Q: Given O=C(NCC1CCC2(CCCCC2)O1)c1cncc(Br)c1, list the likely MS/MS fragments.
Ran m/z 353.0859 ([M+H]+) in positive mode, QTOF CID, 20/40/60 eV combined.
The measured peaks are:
INTENSE (above 30% of base peak): [353.0867 [C16H22BrN2O2+]; 335.0760 [C16H20BrN2O+]; 185.9557 [C6H5BrNO+]; 183.9401 [C6H3BrNO+]; 155.9449 [C5H3BrN+]; 135.1176 [C10H15+]]
MODERATE (5-30%): [200.9668 [C6H6BrN2O+]; 93.0705 [C7H9+]]
